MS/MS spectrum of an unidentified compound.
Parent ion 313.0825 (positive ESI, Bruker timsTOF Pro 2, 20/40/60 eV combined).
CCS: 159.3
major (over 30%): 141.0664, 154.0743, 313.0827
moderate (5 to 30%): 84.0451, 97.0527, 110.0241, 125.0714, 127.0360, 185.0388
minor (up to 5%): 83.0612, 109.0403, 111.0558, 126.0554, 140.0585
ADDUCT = [M+H]+
FORMULA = C14H14F2N2O2S
SMILES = Cn1c(CSCc2ccc(F)c(F)c2)cc(=O)n(C)c1=O
